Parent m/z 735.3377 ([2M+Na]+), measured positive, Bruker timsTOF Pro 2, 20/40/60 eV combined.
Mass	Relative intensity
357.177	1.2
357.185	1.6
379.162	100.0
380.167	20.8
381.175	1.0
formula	C20H24N2O4
precursor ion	C40H48N4NaO8+
rdbe	10
